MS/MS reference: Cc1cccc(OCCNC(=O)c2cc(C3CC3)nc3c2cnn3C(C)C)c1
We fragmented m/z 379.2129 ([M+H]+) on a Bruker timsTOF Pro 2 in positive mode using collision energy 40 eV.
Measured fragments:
173.095 <1.00> 337.166 <0.88>[C19H21N4O2+] 229.109 <0.74>[C12H13N4O+] 186.067 <0.30>[C10H8N3O+] 158.072 <0.22>[C9H8N3+] 187.111 <0.18> 159.079 <0.13> 201.114 <0.12>[C11H13N4+] 215.142 <0.11> 200.118 <0.07>[C12H14N3+] 186.104 <0.06>[C11H12N3+] 379.212 <0.06>[C22H27N4O2+] 271.155 <0.06>[C15H19N4O+] 185.083 <0.04>[C10H9N4+] 203.093 <0.04>[C10H11N4O+] 228.114 <0.03>[C13H14N3O+]
CCS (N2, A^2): 199.7
